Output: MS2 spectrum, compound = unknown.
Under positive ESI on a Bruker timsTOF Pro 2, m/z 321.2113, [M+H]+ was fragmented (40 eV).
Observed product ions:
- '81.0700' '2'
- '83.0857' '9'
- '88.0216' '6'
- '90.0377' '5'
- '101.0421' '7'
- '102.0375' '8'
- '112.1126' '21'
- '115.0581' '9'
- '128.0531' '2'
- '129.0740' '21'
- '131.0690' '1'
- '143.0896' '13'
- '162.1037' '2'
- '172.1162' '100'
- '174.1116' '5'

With [M+H]+ as the ion type, we get M = 321.2113 - 1.0073 = 320.2040.
Taking C17H28N4S from the 14 candidates at 10 ppm (+1.7 ppm error, RDBE 6).
Main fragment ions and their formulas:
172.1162 C9H18NS+, loss of C8H11N3
143.0896 C8H15S+, loss of C9H14N4
129.0740 C7H13S+, loss of C10H16N4
115.0581 C6H11S+, loss of C11H18N4
112.1126 C7H14N+, loss of C10H15N3S
102.0375 C4H8NS+, loss of C13H21N3
101.0421 C5H9S+, loss of C12H20N4
88.0216 C3H6NS+, loss of C14H23N3
83.0857 C6H11+, loss of C11H18N4S
Parts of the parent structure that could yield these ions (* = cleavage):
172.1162 *CN1CCSC(CC)(CC)C1
143.0896 *CCSC(C*)(CC)CC
101.0421 *SC(*)(CC)CC
83.0857 *CC(*)(CC)CC
The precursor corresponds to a C17H28N4S species with structure CCC1(CC)CN(Cc2nnc(C3CC3)n2C2CC2)CCS1.
